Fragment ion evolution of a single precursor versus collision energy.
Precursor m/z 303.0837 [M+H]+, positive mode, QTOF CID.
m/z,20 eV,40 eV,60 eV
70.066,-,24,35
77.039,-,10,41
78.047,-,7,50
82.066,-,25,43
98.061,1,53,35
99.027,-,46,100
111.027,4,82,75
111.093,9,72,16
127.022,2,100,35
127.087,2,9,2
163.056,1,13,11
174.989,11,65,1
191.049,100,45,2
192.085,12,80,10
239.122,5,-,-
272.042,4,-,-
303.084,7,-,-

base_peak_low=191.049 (C6H11N2O3S+); base_peak_high=99.027 (C5H7S+)
Q: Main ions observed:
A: 191.049 C6H11N2O3S+, 174.989 C6H7O2S2+, 111.093 C6H11N2+, 111.027 C6H7S+, 99.027 C5H7S+, 98.061 C5H8NO+, 82.066 C5H8N+, 70.066 C4H8N+
Q: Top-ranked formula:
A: C12H18N2O3S2
Q: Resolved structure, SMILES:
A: CNC(=O)C1CCN(S(=O)(=O)c2sc(C)cc2C)C1
